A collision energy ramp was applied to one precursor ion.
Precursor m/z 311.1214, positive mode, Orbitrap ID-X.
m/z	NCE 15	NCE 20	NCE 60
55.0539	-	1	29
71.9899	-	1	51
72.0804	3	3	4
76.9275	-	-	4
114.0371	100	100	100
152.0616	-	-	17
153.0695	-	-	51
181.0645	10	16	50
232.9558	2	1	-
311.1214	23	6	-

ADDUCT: [M+H]+
FRAGMENTS: 181.0645 C13H9O+; 153.0695 C12H9+; 152.0616 C12H8+; 114.0371 C5H8NS+; 71.9899 C2H2NS+; 55.0539 C4H7+
FORMULA: C18H18N2OS
SMILES: O=C(NC(=S)N1CCCC1)c1ccc(-c2ccccc2)cc1
NAME: N-(pyrrolidin-1-ylcarbonothioyl)biphenyl-4-carboxamide
